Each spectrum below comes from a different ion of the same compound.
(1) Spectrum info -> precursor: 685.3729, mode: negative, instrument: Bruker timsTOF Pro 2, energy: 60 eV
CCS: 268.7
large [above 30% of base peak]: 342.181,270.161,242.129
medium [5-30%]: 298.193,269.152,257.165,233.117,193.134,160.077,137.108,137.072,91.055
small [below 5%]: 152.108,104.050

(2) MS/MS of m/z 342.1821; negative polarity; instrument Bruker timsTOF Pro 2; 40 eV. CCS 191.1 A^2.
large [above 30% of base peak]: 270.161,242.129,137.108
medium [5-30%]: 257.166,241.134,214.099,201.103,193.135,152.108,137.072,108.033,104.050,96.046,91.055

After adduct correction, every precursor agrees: 343.1901 from 685.3729 as [2M-H]-, 343.1894 from 342.1821 as [M-H]-.
{"formula": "C19H25N3O3", "fragments": "from the [M-H]- precursor, 270.161 C16H20N3O-; 242.129 C14H16N3O-; 214.099 C12H12N3O-; 137.108 C8H13N2-; 108.033 C5H4N2O-", "smiles": "Cc1nn(C(C)(C)C)cc1C(=O)N(Cc1ccccc1)C(C)C(=O)O"}
